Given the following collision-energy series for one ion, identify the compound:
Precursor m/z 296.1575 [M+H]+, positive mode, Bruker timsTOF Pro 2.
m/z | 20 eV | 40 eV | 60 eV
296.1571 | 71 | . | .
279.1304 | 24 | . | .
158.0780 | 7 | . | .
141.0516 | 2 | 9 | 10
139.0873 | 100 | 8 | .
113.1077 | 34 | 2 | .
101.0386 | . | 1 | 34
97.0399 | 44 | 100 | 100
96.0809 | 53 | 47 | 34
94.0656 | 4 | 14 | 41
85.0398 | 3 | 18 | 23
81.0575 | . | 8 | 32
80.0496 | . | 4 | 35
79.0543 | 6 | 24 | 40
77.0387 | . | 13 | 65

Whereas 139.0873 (C7H11N2O+) is the most intense fragment under gentle conditions, 97.0399 (C4H5N2O+) prevails under harsh ones.
1. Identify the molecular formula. C15H19F2N3O
2. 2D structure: NC12CCC1CN(C(=O)NCCc1ccc(F)cc1F)C2
